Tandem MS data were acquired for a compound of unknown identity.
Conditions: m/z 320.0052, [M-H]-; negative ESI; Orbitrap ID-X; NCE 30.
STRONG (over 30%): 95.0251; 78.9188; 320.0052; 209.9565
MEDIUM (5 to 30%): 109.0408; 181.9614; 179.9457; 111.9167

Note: [M-H]- assumed; M = 320.0052 + 1.0073 = 321.0125 Da.
Elemental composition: C13H12BrN3O2, +3.7 ppm, RDBE 9.
Explained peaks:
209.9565 C8H5BrNO-, loss of C5H6N2O
181.9614 C7H5BrN-, loss of C6H6N2O2
109.0408 C5H5N2O-, loss of C8H6BrNO
95.0251 C4H3N2O-, loss of C9H8BrNO
78.9188 Br-, loss of C13H11N3O2; bromide
Putative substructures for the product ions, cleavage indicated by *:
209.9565 *C(=O)NCc1cccc(Br)c1
181.9614 *NCc1cccc(Br)c1
109.0408 *c1cnc(OC)nc1
95.0251 *Oc1ncc(*)cn1
Solution: N-[(3-BROMOPHENYL)METHYL]-2-METHOXYPYRIMIDINE-5-CARBOXAMIDE (C13H12BrN3O2), SMILES COc1ncc(C(=O)NCc2cccc(Br)c2)cn1.
